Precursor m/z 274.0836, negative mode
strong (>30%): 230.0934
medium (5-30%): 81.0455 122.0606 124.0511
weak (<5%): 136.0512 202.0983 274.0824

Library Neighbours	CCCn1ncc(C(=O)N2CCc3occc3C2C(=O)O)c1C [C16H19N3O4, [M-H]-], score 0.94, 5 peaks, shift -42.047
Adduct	[M-H]-
Formula	C13H13N3O4
Rdbe	9
Groups	carboxylic acid, amide, furan, imidazole
Smiles	Cc1ncc(C(=O)N2CCc3occc3C2C(=O)O)[nH]1
Name	5-(2-methyl-1H-imidazole-4-carbonyl)-4H,5H,6H,7H-furo[3,2-c]pyridine-4-carboxylic acid
Instrument	Bruker timsTOF Pro 2
Collision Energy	20/40/60 eV combined
Ccs	161.0
